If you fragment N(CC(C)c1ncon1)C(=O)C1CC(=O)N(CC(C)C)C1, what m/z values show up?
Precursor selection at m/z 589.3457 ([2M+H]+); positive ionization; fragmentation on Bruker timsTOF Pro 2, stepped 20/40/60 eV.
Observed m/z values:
(295.177 999) [C14H23N4O3+] (252.171 69) [C13H22N3O2+] (210.088 96) [C9H12N3O3+] (182.093 33) [C8H12N3O2+] (86.097 199) [C5H12N+]
